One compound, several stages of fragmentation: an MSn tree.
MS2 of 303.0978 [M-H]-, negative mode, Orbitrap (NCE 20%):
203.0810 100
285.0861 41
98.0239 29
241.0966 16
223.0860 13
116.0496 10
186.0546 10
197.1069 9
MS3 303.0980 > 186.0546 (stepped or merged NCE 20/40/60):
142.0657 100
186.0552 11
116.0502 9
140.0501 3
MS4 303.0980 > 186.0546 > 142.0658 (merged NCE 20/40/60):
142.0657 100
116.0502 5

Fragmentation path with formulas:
C15H15N2O5- -(C4H7NO3)-> C11H8NO2- -(CO2)-> C10H8N-
formula	C15H16N2O5
np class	Amino acids and Peptides; Small peptides; Dipeptides
smiles	O=C(O)CCC(=O)NC(Cc1c[nH]c2ccccc12)C(=O)O
name	N-(3-carboxypropanoyl)tryptophan
